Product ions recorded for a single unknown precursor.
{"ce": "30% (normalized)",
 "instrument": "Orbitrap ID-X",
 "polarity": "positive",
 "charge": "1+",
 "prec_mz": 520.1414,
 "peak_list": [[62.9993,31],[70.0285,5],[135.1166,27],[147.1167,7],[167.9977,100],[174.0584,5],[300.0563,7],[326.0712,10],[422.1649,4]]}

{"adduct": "[M+H]+", "precursor_ion": "C23H33Cl2NO6P+", "fragments": "422.1649 C23H30Cl2NO2+; 326.0712 C16H18Cl2NO2+; 167.9977 C5H8Cl2NO+; 147.1167 C11H15+; 135.1166 C10H15+; 70.0285 C3H4NO+; 62.9993 CH4OP+", "formula": "C23H32Cl2NO6P", "rdbe": "8", "class": "Estrane steroids", "name": "Estramustine phosphate", "smiles": "OP(=O)(O)OC1CCC2C3CCc4cc(OC(=O)N(CCCl)CCCl)ccc4C3CCC12C"}
